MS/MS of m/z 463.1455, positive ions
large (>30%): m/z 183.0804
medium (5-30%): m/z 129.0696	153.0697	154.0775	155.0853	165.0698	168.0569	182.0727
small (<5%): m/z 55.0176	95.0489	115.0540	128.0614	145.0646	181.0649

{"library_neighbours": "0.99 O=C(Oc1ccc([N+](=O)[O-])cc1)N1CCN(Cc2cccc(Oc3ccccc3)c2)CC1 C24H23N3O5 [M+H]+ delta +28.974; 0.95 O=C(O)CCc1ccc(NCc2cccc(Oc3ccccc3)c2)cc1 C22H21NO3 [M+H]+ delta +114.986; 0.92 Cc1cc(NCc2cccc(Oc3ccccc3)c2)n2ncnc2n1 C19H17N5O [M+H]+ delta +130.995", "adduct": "[M+H]+", "candidate_formulas": "C15H27N8O3PS2 (-0.6 ppm), C21H20F6N2O3 (+0.9 ppm), C16H33Cl2N4O3PS (-1.3 ppm), C20H25ClF2N2O6 (+2.8 ppm), C13H25ClF6N6OS (-4.6 ppm); 163 CHNOPSFCl formulas within 5 ppm", "formula": "C21H20F6N2O3", "groups": "tertiary amine; carbamate; benzene ring; piperazine; trifluoromethyl", "smiles": "O=C(OC(C(F)(F)F)C(F)(F)F)N1CCN(Cc2cccc(Oc3ccccc3)c2)CC1", "instrument": "Orbitrap ID-X", "collision_energy": "NCE 60"}
